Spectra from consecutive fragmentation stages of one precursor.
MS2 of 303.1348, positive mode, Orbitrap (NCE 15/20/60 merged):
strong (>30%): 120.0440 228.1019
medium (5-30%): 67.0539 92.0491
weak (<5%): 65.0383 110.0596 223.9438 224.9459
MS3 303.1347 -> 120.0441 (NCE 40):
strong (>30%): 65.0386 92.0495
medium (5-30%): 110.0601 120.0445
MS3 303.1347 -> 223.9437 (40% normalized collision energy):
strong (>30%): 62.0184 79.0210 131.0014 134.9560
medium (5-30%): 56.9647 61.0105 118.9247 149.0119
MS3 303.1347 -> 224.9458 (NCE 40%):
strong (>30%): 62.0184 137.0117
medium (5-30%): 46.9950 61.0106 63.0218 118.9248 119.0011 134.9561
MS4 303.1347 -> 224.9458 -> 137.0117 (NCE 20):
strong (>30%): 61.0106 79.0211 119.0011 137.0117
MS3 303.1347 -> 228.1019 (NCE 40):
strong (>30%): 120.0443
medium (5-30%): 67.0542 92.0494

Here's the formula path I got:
C16H19N2O4+ -(C9H13NO3)-> C7H6NO+
C16H19N2O4+ -(C2H5NO2)-> C14H14NO2+
What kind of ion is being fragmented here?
[M+H]+
Elemental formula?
C16H18N2O4
Top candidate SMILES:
O=C(O)CNC(=O)c1ccc(NC(=O)CC2C=CCC2)cc1
